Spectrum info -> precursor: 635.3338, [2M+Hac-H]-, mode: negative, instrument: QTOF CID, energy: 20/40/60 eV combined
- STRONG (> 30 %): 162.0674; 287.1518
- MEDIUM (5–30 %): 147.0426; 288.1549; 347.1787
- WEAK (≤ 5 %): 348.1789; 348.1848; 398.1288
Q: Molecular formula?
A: C15H20N4O2
Q: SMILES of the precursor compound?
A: CCC1(NC(=O)Nc2cc(-c3ccco3)nn2C)CCC1
